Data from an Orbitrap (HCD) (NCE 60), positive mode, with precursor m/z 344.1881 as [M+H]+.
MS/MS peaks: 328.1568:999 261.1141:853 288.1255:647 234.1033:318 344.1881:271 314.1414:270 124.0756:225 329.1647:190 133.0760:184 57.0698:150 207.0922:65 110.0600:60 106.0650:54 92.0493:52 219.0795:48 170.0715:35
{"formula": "C21H21N5", "smiles": "Cc1cccc(-c2[nH]c(C(C)(C)C)nc2-c2ccc3nccnc3c2)n1"}
